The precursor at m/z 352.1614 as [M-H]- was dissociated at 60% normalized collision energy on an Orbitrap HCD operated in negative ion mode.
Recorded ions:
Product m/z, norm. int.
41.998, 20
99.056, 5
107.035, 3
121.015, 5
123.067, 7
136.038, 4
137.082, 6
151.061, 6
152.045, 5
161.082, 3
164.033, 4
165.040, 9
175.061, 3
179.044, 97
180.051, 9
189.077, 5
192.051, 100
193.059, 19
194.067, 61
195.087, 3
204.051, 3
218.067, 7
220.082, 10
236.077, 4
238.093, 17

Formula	C15H23N5O5
Groups	alcohol; imidazole; pyrimidine
Smiles	C=CCOCC(O)Cn1c(NCC(C)O)nc2c1c(=O)[nH]c(=O)n2C
Name	7-(3-(allyloxy)-2-hydroxypropyl)-8-((2-hydroxypropyl)amino)-3-methyl-1H-purine-2,6(3H,7H)-dione
